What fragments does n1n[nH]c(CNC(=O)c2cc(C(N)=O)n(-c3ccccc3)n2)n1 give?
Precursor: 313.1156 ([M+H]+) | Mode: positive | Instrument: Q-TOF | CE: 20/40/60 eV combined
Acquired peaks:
peak_mz | 77.0398 | 89.0396 | 116.0507 | 142.0537 | 143.0610 | 171.0565 | 213.0783 | 214.0626 | 232.0728 | 243.0890
int | 3 | 3 | 13 | 7 | 5 | 15 | 4 | 100 | 3 | 2
ion | C6H5+ | - | - | C9H6N2+ | C9H7N2+ | C10H7N2O+ | C11H9N4O+ | C11H8N3O2+ | - | C12H11N4O2+
Ion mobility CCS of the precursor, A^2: 177.8
